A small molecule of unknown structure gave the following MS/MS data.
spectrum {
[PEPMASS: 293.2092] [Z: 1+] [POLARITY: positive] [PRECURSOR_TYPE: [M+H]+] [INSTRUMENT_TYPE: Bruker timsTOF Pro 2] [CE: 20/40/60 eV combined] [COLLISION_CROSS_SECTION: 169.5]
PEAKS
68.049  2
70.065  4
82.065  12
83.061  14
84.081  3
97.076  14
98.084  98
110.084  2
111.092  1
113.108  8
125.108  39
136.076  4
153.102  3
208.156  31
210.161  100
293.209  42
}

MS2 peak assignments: 210.161 C11H20N3O+; 125.108 C7H13N2+; 98.084 C5H10N2+
What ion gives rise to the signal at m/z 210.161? C11H20N3O+
Neutral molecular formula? C14H24N6O
Unsaturation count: 6
Structure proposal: C(c1ncnn1C)N1CCN(C(C)C(=O)NC2CC2)CC1
